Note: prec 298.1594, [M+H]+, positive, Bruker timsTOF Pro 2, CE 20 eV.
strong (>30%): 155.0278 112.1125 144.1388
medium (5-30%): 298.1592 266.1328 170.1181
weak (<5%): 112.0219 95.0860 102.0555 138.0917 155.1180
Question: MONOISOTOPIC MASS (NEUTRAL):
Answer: 297.1511
Question: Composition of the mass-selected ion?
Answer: C14H24N3O2S+
Question: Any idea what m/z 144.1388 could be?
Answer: C8H18NO+
Question: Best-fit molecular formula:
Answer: C14H23N3O2S
Question: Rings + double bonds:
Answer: 5
Question: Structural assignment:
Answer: COC1(C)CCCN(C(=O)NCCc2nccs2)CC1
